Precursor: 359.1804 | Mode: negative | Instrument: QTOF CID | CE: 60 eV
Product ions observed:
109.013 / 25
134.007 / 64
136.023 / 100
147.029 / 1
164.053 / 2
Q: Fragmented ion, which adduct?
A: [M-H]-
Q: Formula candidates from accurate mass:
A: C20H28N2O2S (+1.5 ppm), C18H27F3N2S (+8.3 ppm), C13H29FN2O8 (-8.7 ppm); 62 CHNOPSFCl formulas within 10 ppm
Q: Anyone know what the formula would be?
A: C20H28N2O2S
Q: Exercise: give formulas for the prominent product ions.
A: 136.023 C7H6NS-; 134.007 C7H4NS-; 109.013 C6H5S-
Q: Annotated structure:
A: CC(C)(C)C(=O)N1CCC(C(=O)NC2CCSc3ccccc32)CC1
